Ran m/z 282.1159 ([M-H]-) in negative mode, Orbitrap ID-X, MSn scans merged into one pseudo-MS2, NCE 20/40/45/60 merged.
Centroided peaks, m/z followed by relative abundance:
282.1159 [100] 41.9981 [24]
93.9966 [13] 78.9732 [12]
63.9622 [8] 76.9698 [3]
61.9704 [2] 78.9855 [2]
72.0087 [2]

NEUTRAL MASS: 283.1242
FORMULA: C14H21NO3S
FRAGMENTS: 93.9966 CH4NO2S-, 78.9732 HNO2S-, 76.9698 CHO2S-, 63.9622 O2S-, 41.9981 CNO-
RDBE: 5
CLASS: Lipids and lipid-like molecules > Prenol lipids > Monoterpenoids
GROUPS: amide; sulfonamide; benzene ring
SMILES: CC(C)Cc1ccc(C(C)C(=O)NS(C)(=O)=O)cc1
NAME: reparixin
